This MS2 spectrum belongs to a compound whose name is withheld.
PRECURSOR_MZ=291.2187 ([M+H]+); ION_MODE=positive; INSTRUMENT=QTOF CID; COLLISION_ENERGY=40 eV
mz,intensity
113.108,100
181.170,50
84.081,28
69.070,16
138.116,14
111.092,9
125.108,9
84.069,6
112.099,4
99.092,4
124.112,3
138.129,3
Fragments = 181.170 C11H21N2+, 138.116 C8H14N2+, 113.108 C6H13N2+, 84.081 C5H10N+, 69.070 C5H9+
Diagnostic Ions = 69.070 = prenyl cation
Formula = C16H26N4O
Rdbe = 6
Smiles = CC(C)=CCN1CCN(C(C)c2nc(C3CC3)no2)CC1
Name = 1-[1-(3-cyclopropyl-1,2,4-oxadiazol-5-yl)ethyl]-4-(3-methylbut-2-en-1-yl)piperazine
